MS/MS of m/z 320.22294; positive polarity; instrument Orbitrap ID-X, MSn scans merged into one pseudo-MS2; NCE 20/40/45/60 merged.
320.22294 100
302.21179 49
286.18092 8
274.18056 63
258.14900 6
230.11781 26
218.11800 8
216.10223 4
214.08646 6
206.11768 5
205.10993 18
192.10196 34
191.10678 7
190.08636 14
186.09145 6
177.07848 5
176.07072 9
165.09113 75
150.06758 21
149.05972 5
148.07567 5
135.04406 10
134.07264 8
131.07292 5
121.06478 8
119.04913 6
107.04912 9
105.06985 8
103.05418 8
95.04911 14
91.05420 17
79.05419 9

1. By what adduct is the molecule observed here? [M+H]+
2. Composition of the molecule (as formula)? C19H29NO3
3. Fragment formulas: 302.21179 C19H28NO2+, 274.18056 C17H24NO2+, 165.09113 C10H13O2+
4. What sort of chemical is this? Tetrahydroisoquinolines
5. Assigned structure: COc1cc2c(cc1OC)C1CC(O)C(CC(C)C)CN1CC2
